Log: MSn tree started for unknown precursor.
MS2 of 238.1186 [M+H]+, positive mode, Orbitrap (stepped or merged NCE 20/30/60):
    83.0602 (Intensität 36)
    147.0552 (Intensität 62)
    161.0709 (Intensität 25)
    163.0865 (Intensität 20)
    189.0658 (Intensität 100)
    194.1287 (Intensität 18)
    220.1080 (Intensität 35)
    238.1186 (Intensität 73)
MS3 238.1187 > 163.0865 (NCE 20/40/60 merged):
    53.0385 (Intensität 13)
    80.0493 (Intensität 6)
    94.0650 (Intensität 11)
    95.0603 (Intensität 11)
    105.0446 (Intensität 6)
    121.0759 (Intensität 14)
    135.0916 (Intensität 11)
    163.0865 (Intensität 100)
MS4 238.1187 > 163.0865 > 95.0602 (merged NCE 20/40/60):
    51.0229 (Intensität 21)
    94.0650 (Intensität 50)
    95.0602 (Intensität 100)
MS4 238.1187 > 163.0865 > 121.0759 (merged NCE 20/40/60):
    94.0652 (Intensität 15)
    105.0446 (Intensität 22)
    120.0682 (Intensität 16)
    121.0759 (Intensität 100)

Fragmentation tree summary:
C11H16N3O3+ -(C2H5NO2)-> C9H11N2O+ -(C4H4O)-> C5H7N2+
C11H16N3O3+ -(C2H5NO2)-> C9H11N2O+ -(C2H2O)-> C7H9N2+
{"formula": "C11H15N3O3", "smiles": "CN1C(=O)CCC(C(=O)O)C1c1ccnn1C"}
